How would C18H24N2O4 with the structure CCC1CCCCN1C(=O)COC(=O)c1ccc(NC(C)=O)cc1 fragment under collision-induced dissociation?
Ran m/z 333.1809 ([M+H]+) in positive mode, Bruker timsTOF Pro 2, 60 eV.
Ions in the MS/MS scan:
**high (> 30 %)** 92.050 [C6H6N+], 120.045 [C7H6NO+]
**mid (5–30 %)** 65.039 [C5H5+], 121.029 [C7H5O2+]
**low (≤ 5 %)** 93.034 [C6H5O+]
